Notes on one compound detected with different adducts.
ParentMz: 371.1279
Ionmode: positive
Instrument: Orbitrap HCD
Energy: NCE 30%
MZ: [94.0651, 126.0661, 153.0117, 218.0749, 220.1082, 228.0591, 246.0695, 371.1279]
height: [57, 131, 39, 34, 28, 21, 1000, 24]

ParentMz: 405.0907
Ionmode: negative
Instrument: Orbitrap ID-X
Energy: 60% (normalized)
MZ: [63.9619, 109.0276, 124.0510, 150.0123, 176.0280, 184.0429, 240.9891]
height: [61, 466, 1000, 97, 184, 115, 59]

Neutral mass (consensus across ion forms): 370.1206 from 371.1279 as [M+H]+, 370.1213 from 405.0907 as [M+Cl]-
Elemental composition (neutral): C17H18N6O2S. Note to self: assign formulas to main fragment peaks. from the [M+Cl]- precursor, 124.0510 C5H6N3O-. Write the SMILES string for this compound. COc1cc(NC(=O)C2CCCN(c3ncnc4sccc34)C2)ncn1.
